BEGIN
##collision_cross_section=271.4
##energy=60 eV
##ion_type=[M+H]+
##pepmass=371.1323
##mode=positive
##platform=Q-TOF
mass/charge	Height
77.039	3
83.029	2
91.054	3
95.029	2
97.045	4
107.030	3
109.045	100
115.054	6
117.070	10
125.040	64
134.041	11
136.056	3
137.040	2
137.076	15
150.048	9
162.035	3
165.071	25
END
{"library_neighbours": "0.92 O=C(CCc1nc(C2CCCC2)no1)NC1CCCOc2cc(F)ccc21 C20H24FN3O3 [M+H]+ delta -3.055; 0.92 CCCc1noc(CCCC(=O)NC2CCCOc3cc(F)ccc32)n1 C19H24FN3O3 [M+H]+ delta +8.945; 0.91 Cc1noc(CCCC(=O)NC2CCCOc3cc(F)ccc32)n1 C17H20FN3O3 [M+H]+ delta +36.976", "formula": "C19H16F2N4O2", "diagnostic_ions": "109.045 = fluorobenzyl, 91.054 = benzyl/tropylium, 77.039 = phenyl", "smiles": "O=C(NC1CCCOc2cc(F)ccc21)c1cn(-c2ccc(F)cc2)nn1"}
